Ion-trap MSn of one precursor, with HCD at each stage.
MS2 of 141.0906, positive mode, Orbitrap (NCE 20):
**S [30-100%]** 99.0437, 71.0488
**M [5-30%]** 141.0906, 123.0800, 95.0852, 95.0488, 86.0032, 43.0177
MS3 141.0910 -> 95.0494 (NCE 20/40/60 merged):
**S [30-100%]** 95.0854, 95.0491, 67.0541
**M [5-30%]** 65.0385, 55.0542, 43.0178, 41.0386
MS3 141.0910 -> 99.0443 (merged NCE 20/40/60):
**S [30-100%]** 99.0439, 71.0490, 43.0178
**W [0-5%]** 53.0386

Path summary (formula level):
C8H13O2+ -(C2H6O)-> C6H7O+
C8H13O2+ -(C3H6)-> C5H7O2+
ADDUCT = [M+H-H2O]+
FORMULA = C8H14O3
SMILES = CC(CC1CCCO1)C(=O)O
